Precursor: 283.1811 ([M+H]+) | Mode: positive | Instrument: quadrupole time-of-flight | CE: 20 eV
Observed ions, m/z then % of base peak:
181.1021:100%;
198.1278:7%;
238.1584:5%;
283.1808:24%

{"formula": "C18H22N2O", "fragments": "198.1278 C14H16N+; 181.1021 C14H13+", "smiles": "CNC(C)C(=O)NCc1cccc(-c2ccc(C)cc2)c1"}
